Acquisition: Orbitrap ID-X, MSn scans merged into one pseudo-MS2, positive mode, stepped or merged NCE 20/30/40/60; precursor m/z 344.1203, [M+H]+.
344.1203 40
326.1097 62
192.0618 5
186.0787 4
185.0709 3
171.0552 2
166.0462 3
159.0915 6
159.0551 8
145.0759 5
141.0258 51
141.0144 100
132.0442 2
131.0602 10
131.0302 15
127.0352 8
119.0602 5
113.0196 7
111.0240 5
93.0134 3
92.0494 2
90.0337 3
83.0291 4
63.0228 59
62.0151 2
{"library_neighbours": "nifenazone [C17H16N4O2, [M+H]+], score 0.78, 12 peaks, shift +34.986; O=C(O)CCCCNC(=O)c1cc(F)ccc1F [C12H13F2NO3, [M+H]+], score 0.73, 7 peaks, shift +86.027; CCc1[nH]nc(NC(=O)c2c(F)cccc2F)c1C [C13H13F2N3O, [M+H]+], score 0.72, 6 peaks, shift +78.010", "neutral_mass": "343.1132", "candidate_formulas": "C18H15F2N3O2 (-0.6 ppm), C15H16F3N3O3 (-3.9 ppm), C11H21NO11 (+4.6 ppm); 38 CHNOPSFCl formulas within 5 ppm", "formula": "C18H15F2N3O2", "groups": "amide; benzene ring; pyrazole; aryl fluoride", "smiles": "Cc1c(NC(=O)c2cc(F)cc(F)c2)c(=O)n(-c2ccccc2)n1C"}
